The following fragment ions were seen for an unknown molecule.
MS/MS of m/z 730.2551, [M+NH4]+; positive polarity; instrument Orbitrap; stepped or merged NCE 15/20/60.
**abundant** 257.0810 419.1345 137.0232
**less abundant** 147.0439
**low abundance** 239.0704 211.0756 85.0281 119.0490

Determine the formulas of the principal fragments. 419.1345 C21H23O9+; 257.0810 C15H13O4+; 239.0704 C15H11O3+; 147.0439 C9H7O2+; 137.0232 C7H5O3+. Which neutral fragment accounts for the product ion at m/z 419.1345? C11H21NO9. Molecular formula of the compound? C32H40O18. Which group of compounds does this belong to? Flavonoid glycosides. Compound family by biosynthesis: Shikimates and Phenylpropanoids / Flavonoids / Flavanones. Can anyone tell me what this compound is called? Glucoquiritin apioside. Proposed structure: O=C1CC(c2ccc(OC3OC(CO)C(O)C(O)C3OC3OCC(O)(CO)C3O)cc2)Oc2cc(OC3OC(CO)C(O)C(O)C3O)ccc21. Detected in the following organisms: Glycyrrhiza uralensis, Glycyrrhiza inflata.
